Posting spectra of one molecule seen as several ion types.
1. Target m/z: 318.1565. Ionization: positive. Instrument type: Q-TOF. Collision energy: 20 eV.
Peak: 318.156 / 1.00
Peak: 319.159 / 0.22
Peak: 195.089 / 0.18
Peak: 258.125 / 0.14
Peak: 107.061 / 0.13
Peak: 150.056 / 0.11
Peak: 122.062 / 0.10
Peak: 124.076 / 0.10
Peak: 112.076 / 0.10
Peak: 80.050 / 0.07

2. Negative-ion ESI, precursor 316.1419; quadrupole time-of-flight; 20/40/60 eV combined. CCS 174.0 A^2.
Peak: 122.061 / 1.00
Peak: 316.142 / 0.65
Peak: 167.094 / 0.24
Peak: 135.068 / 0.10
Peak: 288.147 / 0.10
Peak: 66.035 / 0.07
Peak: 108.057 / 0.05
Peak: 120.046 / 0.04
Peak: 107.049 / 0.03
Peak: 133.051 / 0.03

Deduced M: 317.1492 from 318.1565 as [M+H]+; 317.1492 from 316.1419 as [M-H]-.
Formula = C15H19N5O3
Fragments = from the [M-H]- precursor, 288.147 C14H18N5O2-; 167.094 C7H11N4O-; 135.068 C6H7N4-; 122.061 C7H8NO-; 66.035 C4H4N-
Smiles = C1C(c2c[nH]nn2)C(OC)CN1C(=O)c1noc2c1CCCC2
